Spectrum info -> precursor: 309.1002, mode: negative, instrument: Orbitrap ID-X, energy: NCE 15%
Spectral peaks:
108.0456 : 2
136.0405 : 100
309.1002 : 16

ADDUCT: [M-H]-
FORMULA: C16H14N4O3
SMILES: O=C(NCc1cnn2ccccc12)Nc1ccc2c(c1)OCO2
